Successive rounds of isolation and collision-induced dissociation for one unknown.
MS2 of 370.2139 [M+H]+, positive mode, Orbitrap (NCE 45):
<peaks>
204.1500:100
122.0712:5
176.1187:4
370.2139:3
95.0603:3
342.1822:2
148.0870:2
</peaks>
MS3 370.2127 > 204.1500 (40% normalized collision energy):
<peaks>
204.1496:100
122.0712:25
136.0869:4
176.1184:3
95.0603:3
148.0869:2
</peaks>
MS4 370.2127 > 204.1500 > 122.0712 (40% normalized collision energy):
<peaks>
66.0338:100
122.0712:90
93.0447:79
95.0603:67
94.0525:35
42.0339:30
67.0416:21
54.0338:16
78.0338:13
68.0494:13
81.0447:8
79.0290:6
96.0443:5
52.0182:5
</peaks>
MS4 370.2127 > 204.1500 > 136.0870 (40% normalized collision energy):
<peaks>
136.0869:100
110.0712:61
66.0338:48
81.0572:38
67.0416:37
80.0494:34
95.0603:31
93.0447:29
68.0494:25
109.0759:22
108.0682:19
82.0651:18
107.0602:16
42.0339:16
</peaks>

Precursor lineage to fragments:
C21H28N3O3+ -(C9H10O3)-> C12H18N3+ -(C6H10)-> C6H8N3+
C21H28N3O3+ -(C9H10O3)-> C12H18N3+ -(C5H8)-> C7H10N3+
Question: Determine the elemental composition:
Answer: C21H27N3O3
Question: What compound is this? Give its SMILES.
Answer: CCOC(=O)c1ccc(OCCC2CCN(c3ccc(C)nn3)CC2)cc1
Question: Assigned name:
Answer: Pirodavir
